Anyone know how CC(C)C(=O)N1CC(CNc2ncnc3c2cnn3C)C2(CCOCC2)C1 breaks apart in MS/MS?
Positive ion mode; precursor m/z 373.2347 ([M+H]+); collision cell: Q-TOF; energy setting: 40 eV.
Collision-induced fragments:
strong (>30%): 154.123 [C9H16NO+] 303.194 [C15H23N6O+] 373.236 [C19H29N6O2+]
medium (5-30%): 110.097 [C7H12N+] 150.078 [C6H8N5+] 162.078 [C7H8N5+] 286.167 [C15H20N5O+]
weak (<5%): 108.081 [C7H10N+] 135.067 [C6H7N4+] 140.108 [C8H14NO+] 164.094 [C7H10N5+] 188.094 [C9H10N5+]
